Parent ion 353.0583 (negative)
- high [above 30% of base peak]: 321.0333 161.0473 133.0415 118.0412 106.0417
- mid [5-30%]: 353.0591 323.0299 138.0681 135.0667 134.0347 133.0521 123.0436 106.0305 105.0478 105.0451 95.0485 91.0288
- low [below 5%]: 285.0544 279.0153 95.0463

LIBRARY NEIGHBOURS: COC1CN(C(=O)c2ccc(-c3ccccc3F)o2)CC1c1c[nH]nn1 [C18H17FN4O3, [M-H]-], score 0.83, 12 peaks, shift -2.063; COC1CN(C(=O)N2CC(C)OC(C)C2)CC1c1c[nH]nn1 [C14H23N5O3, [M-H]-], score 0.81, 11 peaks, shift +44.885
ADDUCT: [M-H]-
CANDIDATE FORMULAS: C8H16Cl2N10S (-0.4 ppm), C15H16Cl2N4O2 (+1.5 ppm), C21H10N2O4 (+4.3 ppm), C18H20ClFS2 (-6.6 ppm), C12H16ClFN2O7 (+7.3 ppm); 146 CHNOPSFCl formulas within 10 ppm
FORMULA: C15H16Cl2N4O2
SMILES: COC1CN(C(=O)c2ccc(C)c(Cl)c2Cl)CC1c1c[nH]nn1
INSTRUMENT: Bruker timsTOF Pro 2
COLLISION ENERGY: 40 eV
CCS: 183.2
